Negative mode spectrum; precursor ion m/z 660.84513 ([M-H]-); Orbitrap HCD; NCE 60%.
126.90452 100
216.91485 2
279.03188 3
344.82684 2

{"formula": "C22H14Cl2I2N2O2", "precursor_ion": "C22H13Cl2I2N2O2-", "class": "Benzenoids > Benzene and substituted derivatives > Diphenylacetonitriles", "smiles": "Cc1cc(C(C#N)c2ccc(Cl)cc2)c(Cl)cc1NC(=O)c1cc(I)cc(I)c1O", "name": "Closantel"}
